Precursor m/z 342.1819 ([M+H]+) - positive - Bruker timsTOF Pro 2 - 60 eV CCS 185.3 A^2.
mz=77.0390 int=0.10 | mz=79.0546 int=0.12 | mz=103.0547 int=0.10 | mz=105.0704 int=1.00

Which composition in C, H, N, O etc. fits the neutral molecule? C19H23N3O3. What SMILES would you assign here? O1CCC(NC(=O)Nc2cccn(Cc3ccc(C)cc3)c2=O)C1C.
